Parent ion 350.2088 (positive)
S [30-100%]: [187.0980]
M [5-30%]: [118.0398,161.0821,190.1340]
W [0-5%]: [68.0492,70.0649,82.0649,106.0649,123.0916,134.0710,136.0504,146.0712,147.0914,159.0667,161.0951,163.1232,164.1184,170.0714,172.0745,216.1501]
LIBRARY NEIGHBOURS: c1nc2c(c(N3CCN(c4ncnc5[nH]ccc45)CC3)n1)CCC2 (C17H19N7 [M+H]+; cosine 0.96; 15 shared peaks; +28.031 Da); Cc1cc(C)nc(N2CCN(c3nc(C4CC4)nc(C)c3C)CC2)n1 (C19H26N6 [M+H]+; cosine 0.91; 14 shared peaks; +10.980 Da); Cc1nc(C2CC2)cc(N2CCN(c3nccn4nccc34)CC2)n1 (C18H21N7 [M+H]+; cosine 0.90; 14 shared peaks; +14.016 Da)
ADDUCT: [M+H]+
CANDIDATE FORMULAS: C19H23N7 (+0.1 ppm), C15H28FN3O5 (+0.6 ppm), C16H32FN3S2 (-1.8 ppm), C11H27N9O2S (+2.0 ppm), C18H27N3O4 (+3.9 ppm); 13 CHNOPSFCl formulas within 5 ppm
FORMULA: C19H23N7
GROUPS: piperazine; pyrimidine
SMILES: Cc1nc(C2CC2)nc(N2CCN(c3ncnc4[nH]ccc34)CC2)c1C
NAME: 2-cyclopropyl-4,5-dimethyl-6-(4-{7H-pyrrolo[2,3-d]pyrimidin-4-yl}piperazin-1-yl)pyrimidine
INSTRUMENT: Orbitrap ID-X
COLLISION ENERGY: NCE 60%
